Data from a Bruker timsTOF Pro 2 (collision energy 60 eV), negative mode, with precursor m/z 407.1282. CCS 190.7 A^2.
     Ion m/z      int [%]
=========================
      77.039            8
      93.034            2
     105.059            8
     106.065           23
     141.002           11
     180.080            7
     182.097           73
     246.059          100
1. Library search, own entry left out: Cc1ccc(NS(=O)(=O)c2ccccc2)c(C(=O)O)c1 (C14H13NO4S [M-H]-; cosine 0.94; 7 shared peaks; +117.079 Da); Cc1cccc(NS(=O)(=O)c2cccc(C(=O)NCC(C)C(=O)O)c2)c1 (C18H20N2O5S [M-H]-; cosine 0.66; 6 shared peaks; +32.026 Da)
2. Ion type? [M+HCOO]-
3. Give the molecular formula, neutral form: C18H22N2O4S
4. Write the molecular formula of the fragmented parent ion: C19H23N2O6S-
5. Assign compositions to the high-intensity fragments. 246.059 C13H12NO2S-, 141.002 C6H5O2S-, 106.065 C7H8N-
6. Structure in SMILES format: S(=O)(=O)(c1ccccc1)N(CCC(=O)NCCO)c1ccc(C)cc1
